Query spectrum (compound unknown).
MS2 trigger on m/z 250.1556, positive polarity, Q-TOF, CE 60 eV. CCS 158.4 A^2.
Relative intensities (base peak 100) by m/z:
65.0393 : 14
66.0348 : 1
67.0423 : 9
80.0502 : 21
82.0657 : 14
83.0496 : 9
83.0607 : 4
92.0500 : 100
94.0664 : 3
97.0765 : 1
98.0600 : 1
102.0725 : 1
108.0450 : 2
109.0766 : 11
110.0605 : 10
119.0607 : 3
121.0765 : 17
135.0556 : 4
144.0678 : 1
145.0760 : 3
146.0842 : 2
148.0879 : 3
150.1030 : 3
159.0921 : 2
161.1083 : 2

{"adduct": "[M+H]+", "neutral_mass": "249.1477", "precursor_ion": "C13H20N3O2+", "fragments": "121.0765 C7H9N2+, 92.0500 C6H6N+, 82.0657 C5H8N+, 80.0502 C5H6N+, 65.0393 C5H5+", "formula": "C13H19N3O2", "rdbe": "6", "groups": "amide, methoxy, secondary amine, pyridine, pyrrolidine", "smiles": "COCC1(C(=O)Nc2cccc(C)n2)CCNC1"}
